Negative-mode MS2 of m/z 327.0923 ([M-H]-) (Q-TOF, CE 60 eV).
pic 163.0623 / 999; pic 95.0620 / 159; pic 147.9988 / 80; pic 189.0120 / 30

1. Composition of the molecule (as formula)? C16H16N4O2S
2. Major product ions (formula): 189.0120 C9H5N2OS-, 95.0620 C5H7N2-
3. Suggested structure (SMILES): COc1ccc(-c2csc(NC(=O)c3cc(C)nn3C)n2)cc1
4. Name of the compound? N-[4-(4-methoxyphenyl)-1,3-thiazol-2-yl]-1,3-dimethyl-1H-pyrazole-5-carboxamide
